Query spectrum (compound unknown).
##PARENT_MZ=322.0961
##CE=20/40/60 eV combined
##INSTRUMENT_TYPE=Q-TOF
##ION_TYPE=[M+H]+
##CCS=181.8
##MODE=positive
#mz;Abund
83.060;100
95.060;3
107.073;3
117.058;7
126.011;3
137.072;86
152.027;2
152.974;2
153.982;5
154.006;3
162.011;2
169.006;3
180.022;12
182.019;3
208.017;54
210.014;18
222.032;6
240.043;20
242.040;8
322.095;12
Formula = C15H16ClN3O3
Rdbe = 9
Smiles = COC(=O)c1cc(Cl)cc(NC(=O)CCn2cc(C)cn2)c1
